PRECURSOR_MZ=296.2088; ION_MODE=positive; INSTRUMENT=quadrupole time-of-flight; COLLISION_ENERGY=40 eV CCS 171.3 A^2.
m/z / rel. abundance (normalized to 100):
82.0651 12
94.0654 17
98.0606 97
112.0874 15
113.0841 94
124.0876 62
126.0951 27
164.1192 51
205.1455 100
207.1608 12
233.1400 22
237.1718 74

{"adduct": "[M+H]+", "formula": "C14H25N5O2", "rdbe": "5", "smiles": "CNC(=O)C1(COC)CCCN1Cc1n[nH]c(C(C)C)n1", "name": "2-(methoxymethyl)-N-methyl-1-{[5-(propan-2-yl)-1H-1,2,4-triazol-3-yl]methyl}pyrrolidine-2-carboxamide"}
